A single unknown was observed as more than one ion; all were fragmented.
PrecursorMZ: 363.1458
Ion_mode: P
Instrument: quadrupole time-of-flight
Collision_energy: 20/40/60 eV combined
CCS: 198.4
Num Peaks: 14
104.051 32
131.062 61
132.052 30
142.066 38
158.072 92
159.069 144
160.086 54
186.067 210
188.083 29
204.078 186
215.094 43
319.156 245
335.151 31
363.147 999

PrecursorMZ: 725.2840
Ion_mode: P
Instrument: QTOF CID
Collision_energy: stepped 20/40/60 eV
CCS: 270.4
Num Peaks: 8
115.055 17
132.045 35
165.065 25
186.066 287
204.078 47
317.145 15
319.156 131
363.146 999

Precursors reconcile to 362.1385 from 363.1458 as [M+H]+, 362.1384 from 725.2840 as [2M+H]+.
formula	C20H18N4O3
fragments	from the [M+H]+ precursor, 319.156 C19H19N4O+, 215.094 C11H11N4O+, 186.067 C10H8N3O+, 159.069 C8H7N4+, 158.072 C9H8N3+
smiles	c1cccc2c1CC(C(=O)O)N(C(=O)c1ccc(-n3cncn3)cc1C)C2
